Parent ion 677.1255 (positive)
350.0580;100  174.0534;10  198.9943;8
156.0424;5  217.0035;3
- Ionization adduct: [2M+Na]+
- Top-ranked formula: C16H13N3O3S
- Report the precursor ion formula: C32H26N6NaO6S2+
- Main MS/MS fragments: 198.9943 C8H4N2NaOS+, 174.0534 C8H9NNaO2+, 156.0424 C8H7NNaO+
- Write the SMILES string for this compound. COc1ccc(C(=O)NC(=O)CSc2cc(C#N)ccn2)cc1
- Instrument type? Bruker timsTOF Pro 2
- Which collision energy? 60 eV
- Collision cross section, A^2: 272.5
